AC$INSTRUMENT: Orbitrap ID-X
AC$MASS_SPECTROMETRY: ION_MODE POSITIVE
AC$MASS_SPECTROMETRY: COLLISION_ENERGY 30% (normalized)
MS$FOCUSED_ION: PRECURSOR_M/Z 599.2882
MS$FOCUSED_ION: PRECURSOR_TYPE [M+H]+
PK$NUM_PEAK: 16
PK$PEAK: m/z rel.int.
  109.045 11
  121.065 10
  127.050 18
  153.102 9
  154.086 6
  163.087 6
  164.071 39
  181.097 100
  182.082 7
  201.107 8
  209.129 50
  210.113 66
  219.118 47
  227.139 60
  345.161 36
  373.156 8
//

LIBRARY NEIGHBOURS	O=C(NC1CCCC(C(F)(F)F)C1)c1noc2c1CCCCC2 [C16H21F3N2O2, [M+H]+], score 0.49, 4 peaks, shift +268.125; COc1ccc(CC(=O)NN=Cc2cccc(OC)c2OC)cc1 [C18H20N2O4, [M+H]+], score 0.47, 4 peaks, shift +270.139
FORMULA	C31H39FN4O7
FRAGMENTS	227.139 C11H19N2O3+, 210.113 C11H16NO3+, 181.097 C9H13N2O2+
CLASS	Carboxylic acid derivatives
SMILES	CCOC(=O)C=CC(CC1CCNC1=O)NC(=O)C(CC(=O)C(NC(=O)c1cc(C)on1)C(C)C)Cc1ccc(F)cc1
NAME	Rupintrivir
